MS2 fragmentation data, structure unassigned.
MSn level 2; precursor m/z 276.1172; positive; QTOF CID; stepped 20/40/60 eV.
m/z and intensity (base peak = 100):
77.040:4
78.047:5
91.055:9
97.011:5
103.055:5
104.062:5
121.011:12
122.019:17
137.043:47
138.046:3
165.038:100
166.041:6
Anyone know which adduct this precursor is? [M+H]+. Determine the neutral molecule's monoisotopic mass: 275.1092. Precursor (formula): C14H18N3OS+. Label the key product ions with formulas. 165.038 C9H9OS+; 137.043 C8H9S+; 122.019 C7H6S+; 121.011 C7H5S+; 103.055 C8H7+; 91.055 C7H7+; 77.040 C6H5+. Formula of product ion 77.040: C6H5+. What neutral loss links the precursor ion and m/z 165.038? C5H9N3. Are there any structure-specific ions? 77.040 = phenyl. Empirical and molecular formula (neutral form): C14H17N3OS. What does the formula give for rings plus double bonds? 8. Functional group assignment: amide; thioether; benzene ring; pyrazole. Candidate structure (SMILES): CSc1ccc(C)c(C(=O)Nc2[nH]nc(C)c2C)c1.
